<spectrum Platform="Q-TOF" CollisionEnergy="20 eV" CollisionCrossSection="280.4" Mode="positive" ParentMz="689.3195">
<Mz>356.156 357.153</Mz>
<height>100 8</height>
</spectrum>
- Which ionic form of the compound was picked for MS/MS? [2M+Na]+
- Which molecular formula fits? C18H21F2N3O
- Molecular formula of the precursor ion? C36H42F4N6NaO2+
- Double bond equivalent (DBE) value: 9
